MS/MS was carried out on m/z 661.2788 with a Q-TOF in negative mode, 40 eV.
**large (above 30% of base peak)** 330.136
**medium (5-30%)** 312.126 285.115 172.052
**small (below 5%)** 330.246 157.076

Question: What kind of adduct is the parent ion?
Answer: [2M-H]-
Question: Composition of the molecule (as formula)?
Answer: C19H17N5O
Question: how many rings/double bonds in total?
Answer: 14
Question: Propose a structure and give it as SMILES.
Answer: CNc1ccc(C#N)cc1NC(=O)c1cnn(Cc2ccccc2)c1
